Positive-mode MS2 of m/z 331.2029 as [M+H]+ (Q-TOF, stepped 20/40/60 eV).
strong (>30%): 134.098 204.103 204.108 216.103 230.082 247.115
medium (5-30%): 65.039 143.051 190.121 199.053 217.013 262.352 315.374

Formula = C19H26N2O3
Rdbe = 8
Smiles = COCC(NC(=O)N1Cc2ccc(OC)cc2C2(CC2)C1)C1CC1
